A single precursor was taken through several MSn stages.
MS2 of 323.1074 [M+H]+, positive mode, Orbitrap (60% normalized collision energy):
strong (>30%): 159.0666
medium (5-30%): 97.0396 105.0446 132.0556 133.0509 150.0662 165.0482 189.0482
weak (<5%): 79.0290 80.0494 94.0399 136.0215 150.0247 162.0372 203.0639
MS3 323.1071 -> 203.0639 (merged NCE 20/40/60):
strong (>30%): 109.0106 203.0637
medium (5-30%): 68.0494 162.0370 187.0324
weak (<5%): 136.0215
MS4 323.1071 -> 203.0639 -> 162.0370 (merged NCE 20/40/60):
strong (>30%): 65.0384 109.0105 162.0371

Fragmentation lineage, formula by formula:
C16H15N6S+ -(C5H4N4)-> C11H11N2S+ -(C2H3N)-> C9H8NS+
{"formula": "C16H14N6S", "smiles": "CN(c1nc2ccccc2s1)C1CN(c2nccnc2C#N)C1"}
